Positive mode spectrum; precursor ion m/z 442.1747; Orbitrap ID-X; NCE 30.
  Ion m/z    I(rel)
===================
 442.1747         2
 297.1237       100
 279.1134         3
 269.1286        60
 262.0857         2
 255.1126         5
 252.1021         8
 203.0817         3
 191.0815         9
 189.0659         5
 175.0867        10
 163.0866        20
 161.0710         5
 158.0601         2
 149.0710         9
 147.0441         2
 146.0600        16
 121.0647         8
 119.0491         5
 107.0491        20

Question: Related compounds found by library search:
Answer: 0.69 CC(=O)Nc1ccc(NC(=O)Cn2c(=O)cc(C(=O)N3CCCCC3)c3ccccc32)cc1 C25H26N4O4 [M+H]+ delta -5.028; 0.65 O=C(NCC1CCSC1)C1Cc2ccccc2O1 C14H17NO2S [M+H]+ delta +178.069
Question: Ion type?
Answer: [M+H]+
Question: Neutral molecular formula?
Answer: C26H23N3O4
Question: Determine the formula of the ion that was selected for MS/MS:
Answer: C26H24N3O4+
Question: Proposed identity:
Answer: N'-{4-methoxy-3-[(8-quinolinyloxy)methyl]benzylidene}-2-phenoxyacetohydrazide
Question: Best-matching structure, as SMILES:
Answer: COc1ccc(C=NNC(=O)COc2ccccc2)cc1COc1cccc2cccnc12
